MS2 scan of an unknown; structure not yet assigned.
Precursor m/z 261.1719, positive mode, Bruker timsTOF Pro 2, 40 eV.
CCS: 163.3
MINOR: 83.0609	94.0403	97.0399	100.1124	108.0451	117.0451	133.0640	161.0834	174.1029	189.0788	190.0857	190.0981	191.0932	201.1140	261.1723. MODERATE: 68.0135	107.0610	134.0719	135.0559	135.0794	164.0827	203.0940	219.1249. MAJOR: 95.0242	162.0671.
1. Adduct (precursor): [M+H]+
2. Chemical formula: C14H20N4O
3. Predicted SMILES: c1(C2CC2)ncc(C(=O)N(C(C)C)C2CC2)c(N)n1
